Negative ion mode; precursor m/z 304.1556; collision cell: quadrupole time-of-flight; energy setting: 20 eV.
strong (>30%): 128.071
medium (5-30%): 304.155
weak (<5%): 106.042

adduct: [M-H]-
formula: C17H23NO4
fragments: 128.071 C6H10NO2-
smiles: CC(C)Oc1ccccc1CC(=O)N1CCC(C)(C(=O)O)C1
